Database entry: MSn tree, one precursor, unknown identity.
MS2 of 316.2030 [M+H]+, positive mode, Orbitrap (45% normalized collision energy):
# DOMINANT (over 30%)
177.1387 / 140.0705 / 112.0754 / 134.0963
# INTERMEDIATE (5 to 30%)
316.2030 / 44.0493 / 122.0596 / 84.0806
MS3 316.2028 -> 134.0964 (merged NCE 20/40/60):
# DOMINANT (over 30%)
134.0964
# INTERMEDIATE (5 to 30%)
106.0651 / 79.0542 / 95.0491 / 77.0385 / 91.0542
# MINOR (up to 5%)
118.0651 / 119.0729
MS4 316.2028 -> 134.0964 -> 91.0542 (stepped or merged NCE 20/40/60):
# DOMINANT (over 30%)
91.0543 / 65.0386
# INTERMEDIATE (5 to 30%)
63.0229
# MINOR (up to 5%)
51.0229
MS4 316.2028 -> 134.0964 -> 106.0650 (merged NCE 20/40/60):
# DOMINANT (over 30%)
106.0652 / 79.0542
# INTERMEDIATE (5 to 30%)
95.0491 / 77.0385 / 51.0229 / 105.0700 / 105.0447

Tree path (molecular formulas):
C18H26N3O2+ -(C9H14N2O2)-> C9H12N+ -(C2H5N)-> C7H7+
C18H26N3O2+ -(C9H14N2O2)-> C9H12N+ -(C2H4)-> C7H8N+
formula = C18H25N3O2
smiles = CN1CCC(C(=O)N2CCC(Cc3cccnc3)CC2)CC1=O
